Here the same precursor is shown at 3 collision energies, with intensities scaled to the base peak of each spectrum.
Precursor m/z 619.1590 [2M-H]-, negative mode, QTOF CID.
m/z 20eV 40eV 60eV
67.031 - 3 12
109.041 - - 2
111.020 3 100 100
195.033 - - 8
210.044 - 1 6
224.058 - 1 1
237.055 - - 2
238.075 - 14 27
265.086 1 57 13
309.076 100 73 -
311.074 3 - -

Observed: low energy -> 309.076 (C13H14ClN4O3-) base peak; high energy -> 111.020 (C4H3N2O2-) base peak.
Fragments	309.076 C13H14ClN4O3-, 265.086 C12H14ClN4O-, 111.020 C4H3N2O2-, 67.031 C3H3N2-
Formula	C13H15ClN4O3
Smiles	c1(C(=O)NCCn2cnc(C(=O)O)c2)cc(Cl)cn1CC
